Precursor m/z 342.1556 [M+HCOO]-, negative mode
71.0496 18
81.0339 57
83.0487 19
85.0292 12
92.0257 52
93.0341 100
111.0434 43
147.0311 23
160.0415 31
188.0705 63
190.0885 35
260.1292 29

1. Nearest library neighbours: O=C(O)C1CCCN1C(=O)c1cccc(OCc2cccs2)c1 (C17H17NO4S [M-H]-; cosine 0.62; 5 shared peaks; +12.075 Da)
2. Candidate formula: C15H23NO5
3. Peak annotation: 260.1292 C15H18NO3-, 190.0885 C11H12NO2-, 160.0415 C9H6NO2-, 93.0341 C6H5O-, 92.0257 C6H4O-, 85.0292 C4H5O2-, 81.0339 C5H5O-, 71.0496 C4H7O-
4. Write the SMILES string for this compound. CC1(C)C(NC(=O)C2=CC(O)C(O)C(O)C2)C2CCOC21
5. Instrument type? Bruker timsTOF Pro 2
6. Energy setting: 60 eV
7. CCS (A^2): 180.3
